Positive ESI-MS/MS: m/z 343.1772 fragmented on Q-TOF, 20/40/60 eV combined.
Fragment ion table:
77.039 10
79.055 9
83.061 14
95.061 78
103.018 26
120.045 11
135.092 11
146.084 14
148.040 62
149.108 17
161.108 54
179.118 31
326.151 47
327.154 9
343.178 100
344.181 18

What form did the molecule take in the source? [M+H]+
Chemical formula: C18H22N4O3
Which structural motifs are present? amide, alcohol, benzene ring, pyrazole
Structure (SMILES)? Cn1cc(C(NC(=O)c2ccc(C(N)=O)cc2)C2(CO)CCC2)cn1
